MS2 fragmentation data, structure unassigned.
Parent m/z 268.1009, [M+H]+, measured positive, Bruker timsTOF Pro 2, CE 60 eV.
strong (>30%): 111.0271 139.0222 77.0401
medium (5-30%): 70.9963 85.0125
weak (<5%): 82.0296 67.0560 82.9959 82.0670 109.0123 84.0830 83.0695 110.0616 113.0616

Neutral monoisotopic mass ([M+H]+): 268.1009 - 1.0073 = 267.0936 Da
My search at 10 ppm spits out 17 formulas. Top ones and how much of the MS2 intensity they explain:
C8H12F3N5O2 -2.6 ppm, 100%
C13H17NO3S +2.7 ppm, 100%
C7H18N5O2PS +6.5 ppm, 100%
C11H14FN5S -6.6 ppm, 99%
C10H15F2NO5 +6.7 ppm, 97%
Coverage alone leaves C13H17NO3S and C8H12F3N5O2 tied. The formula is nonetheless C13H17NO3S (+2.7 ppm, RDBE 6).
Diagnostic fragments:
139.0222 C7H7OS+, loss of C6H11NO2
111.0271 C6H7S+, loss of C7H11NO3
82.0296 C4H4NO+, loss of C9H14O2S
77.0401 C6H5+, loss of C7H13NO3S
67.0560 C5H7+, loss of C8H11NO3S
Candidate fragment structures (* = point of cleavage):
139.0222 *C(=O)c1cc(C)sc1C
111.0271 *c1cc(C)sc1C
On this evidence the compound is 1-(2,5-dimethylthiophene-3-carbonyl)piperidine-4-carboxylic acid (C13H17NO3S), SMILES Cc1cc(C(=O)N2CCC(C(=O)O)CC2)c(C)s1.
